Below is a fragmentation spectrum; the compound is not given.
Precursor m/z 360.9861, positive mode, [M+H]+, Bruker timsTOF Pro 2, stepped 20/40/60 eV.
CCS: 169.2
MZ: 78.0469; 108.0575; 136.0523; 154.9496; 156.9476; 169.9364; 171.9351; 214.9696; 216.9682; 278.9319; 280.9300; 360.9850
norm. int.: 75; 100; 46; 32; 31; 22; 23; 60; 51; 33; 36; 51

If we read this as [M+H]+, the neutral should be 360.9861 - 1.0073 = 359.9788 Da.
Allowing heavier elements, C12H13BrN2O4S fits at +2.5 ppm (RDBE 7).
Interpretation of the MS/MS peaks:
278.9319 C8H8BrO4S+, loss of C4H6N2
214.9696 C8H8BrO2+, loss of C4H6N2O2S
154.9496 C6H4Br+, loss of C6H10N2O4S
136.0523 C8H8O2+, loss of C4H6BrN2O2S
108.0575 C7H8O+, loss of C5H6BrN2O3S
For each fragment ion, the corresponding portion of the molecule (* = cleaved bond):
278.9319 *S(=O)(=O)c1cc(OC)c(Br)cc1OC
214.9696 *c1cc(OC)c(Br)cc1OC
136.0523 *c1cc(OC)c(*)cc1OC
It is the C12H13BrN2O4S compound drawn as COc1cc(S(=O)(=O)n2ccnc2C)c(OC)cc1Br.
